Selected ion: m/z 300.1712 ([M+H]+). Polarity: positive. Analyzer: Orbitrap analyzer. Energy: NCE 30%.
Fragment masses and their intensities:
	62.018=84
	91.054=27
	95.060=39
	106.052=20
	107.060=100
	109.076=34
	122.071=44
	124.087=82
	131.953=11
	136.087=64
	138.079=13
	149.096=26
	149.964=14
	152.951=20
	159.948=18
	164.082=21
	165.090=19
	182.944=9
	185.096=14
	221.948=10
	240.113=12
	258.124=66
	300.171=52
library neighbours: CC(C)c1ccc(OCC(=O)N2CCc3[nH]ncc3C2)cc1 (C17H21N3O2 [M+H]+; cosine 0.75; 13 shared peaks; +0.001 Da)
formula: C17H21N3O2
precursor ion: C17H22N3O2+
fragments: 258.124 C14H16N3O2+; 124.087 C6H10N3+; 107.060 C6H7N2+
neutral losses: C3H6 (propene) to 258.124
smiles: CC(C)c1ccccc1OCC(=O)N1CCc2[nH]ncc2C1
